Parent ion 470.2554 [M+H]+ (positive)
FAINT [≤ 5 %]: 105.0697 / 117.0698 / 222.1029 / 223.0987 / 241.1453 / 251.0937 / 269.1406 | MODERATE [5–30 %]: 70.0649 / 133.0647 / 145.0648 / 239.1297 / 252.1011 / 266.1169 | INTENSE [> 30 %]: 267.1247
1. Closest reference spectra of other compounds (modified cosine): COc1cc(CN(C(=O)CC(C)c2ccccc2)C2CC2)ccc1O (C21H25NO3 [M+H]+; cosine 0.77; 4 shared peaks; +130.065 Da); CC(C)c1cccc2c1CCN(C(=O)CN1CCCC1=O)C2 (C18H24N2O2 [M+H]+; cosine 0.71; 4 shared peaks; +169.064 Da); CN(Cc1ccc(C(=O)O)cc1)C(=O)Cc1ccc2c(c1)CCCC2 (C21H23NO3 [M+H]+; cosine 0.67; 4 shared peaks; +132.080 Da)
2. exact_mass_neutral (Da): 469.2478
3. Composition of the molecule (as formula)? C28H31N5O2
4. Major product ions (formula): 269.1406 C15H17N4O+, 267.1247 C15H15N4O+, 239.1297 C14H15N4+, 133.0647 C9H9O+, 70.0649 C4H8N+
5. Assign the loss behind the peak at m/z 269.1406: C13H15NO
6. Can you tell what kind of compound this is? Organoheterocyclic compounds > Pyrrolopyrimidines
7. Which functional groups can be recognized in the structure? lactam; phenol; tertiary amine; aniline nitrogen; benzene ring; pyrrolidine; pyrimidine
8. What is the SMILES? CC1(C)C(=O)N(C2CCc3c(O)cccc32)c2nc(Nc3cccc(CN4CCCC4)c3)ncc21
9. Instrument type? Orbitrap ID-X
10. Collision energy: 60% (normalized)
